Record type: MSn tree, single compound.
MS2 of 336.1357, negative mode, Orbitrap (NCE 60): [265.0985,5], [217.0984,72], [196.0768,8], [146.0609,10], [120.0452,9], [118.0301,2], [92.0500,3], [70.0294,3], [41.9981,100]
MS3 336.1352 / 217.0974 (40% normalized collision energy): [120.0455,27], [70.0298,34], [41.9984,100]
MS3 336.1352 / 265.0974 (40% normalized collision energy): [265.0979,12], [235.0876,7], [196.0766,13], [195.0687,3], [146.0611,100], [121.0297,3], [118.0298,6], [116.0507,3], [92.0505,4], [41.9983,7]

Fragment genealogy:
C19H18N3O3-, minus C7H5NO gives C12H13N2O2-
C19H18N3O3-, minus C3H5NO gives C16H13N2O2-
1. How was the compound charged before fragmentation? [M-H]-
2. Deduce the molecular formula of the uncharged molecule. C19H19N3O3
3. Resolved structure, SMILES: c1(NC(=O)c2ccc(C(=O)N3CCNC(=O)CC3)cc2)ccccc1
